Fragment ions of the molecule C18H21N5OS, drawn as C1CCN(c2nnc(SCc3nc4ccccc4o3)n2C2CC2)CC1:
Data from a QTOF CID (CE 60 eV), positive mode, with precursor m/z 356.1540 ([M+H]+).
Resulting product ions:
mz,height
77.040,33
84.082,16
102.035,14
104.050,57
111.092,9
124.088,41
126.000,44
132.045,100
153.024,29
154.033,22
155.039,24
181.055,86
183.071,29
195.071,22
CCS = 185.0
